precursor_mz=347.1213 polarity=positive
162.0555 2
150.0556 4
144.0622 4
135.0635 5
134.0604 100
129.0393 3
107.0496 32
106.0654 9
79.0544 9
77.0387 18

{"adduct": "[M+H]+", "formula": "C18H16F2N2O3", "precursor_ion": "C18H17F2N2O3+", "fragments": "134.0604 C8H8NO+; 107.0496 C7H7O+; 77.0387 C6H5+", "smiles": "CN(C(=O)CCN1C(=O)COc2ccccc21)c1cc(F)ccc1F", "instrument": "Bruker timsTOF Pro 2", "collision_energy": "60 eV", "ccs": "176.4"}
